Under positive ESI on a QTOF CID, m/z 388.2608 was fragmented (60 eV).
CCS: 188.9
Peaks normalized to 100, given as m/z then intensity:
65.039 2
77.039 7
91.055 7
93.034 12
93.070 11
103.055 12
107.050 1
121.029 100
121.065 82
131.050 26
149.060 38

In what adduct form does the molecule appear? [M+H]+
How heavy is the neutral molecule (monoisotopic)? 387.2522
Any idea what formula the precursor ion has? C22H34N3O3+
For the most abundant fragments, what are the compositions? 149.060 C9H9O2+, 131.050 C9H7O+, 121.065 C8H9O+, 121.029 C7H5O2+, 103.055 C8H7+, 93.070 C7H9+, 93.034 C6H5O+, 91.055 C7H7+
Which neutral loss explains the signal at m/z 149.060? C13H25N3O
Proposed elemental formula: C22H33N3O3
What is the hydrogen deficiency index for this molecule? 8
Predicted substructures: amide, tertiary amine, benzene ring, pyrrolidine
Canonical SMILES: CCOc1ccccc1C(=O)N1CCCC1C(=O)N1CCC(CN(C)CC)C1
